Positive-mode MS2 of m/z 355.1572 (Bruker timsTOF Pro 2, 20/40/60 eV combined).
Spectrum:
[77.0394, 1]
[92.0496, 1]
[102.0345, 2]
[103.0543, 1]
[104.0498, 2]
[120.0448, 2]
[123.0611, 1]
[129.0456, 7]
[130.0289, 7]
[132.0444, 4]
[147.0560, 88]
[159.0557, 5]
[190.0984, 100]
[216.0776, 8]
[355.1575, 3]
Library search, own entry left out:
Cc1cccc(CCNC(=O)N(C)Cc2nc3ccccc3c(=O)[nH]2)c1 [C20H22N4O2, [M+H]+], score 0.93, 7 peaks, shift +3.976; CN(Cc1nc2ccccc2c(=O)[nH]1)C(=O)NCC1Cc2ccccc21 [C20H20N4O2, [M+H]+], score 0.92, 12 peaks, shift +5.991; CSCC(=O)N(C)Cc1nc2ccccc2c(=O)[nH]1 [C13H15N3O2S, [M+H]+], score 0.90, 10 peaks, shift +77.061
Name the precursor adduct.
[M+H]+
Elemental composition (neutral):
C19H19FN4O2
Which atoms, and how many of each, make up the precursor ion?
C19H20FN4O2+
Rings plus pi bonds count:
12
Functional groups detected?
urea; benzene ring; pyrimidine; aryl fluoride
SMILES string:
CN(Cc1nc2ccccc2c(=O)[nH]1)C(=O)NCCc1ccc(F)cc1
Compound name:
1-[2-(4-fluorophenyl)ethyl]-3-methyl-3-[(4-oxo-3,4-dihydroquinazolin-2-yl)methyl]urea
